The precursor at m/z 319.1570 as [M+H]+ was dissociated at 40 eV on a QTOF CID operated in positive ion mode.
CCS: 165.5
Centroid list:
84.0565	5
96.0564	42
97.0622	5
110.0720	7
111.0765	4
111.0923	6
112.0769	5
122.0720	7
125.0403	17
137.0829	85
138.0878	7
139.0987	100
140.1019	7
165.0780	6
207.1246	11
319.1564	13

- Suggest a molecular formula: C16H19FN4O2
- Compound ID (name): 4-(4-fluorophenoxy)-1-{3-methyl-5H,6H,7H,8H-[1,2,4]triazolo[4,3-a]pyrazin-7-yl}butan-1-one
- Enter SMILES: Cc1nnc2n1CCN(C(=O)CCCOc1ccc(F)cc1)C2
